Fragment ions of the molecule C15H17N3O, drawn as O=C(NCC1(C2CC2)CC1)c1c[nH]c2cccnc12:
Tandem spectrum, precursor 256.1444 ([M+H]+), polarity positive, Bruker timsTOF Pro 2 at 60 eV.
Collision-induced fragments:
63.0227:3 67.0542:2 77.0387:3 82.0652:2 90.0341:42 117.0453:100 144.0555:4 145.0401:73
CCS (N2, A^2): 159.0
